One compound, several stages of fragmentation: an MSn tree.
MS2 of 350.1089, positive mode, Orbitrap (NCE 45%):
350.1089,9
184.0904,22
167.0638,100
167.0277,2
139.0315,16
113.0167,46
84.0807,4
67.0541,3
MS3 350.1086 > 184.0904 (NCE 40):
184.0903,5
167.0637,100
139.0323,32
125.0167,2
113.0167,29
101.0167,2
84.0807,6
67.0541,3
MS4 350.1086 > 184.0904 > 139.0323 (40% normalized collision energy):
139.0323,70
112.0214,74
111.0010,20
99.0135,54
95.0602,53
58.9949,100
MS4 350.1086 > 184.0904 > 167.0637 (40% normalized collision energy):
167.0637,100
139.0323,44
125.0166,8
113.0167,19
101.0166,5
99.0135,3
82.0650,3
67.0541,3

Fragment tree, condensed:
C17H21ClN3OS+ -(C9H7ClO)-> C8H14N3S+ -(C2H7N)-> C6H7N2S+
C17H21ClN3OS+ -(C9H7ClO)-> C8H14N3S+ -(H3N)-> C8H11N2S+
1. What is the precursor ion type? [M+H]+
2. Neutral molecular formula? C17H20ClN3OS
3. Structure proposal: O=C(CCc1cccc(Cl)c1)NCC1CCCN1c1nccs1
